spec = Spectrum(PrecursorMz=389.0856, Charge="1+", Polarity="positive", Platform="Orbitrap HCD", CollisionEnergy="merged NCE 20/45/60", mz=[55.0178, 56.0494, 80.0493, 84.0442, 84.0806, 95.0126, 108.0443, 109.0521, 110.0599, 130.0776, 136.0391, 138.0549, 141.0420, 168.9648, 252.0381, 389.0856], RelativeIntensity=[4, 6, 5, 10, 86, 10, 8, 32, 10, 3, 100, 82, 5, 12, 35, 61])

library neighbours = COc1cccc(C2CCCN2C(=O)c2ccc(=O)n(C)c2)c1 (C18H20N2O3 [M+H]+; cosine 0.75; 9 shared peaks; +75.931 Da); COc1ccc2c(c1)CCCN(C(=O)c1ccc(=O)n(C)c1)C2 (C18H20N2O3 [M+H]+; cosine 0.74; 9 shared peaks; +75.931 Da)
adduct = [M+H]+
formula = C19H21BrN2O2
fragments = 252.0381 C12H15BrN+, 138.0549 C7H8NO2+, 136.0391 C7H6NO2+, 109.0521 C6H7NO+, 84.0806 C5H10N+
smiles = Cn1cc(C(=O)N2CCCCC2Cc2ccccc2Br)ccc1=O
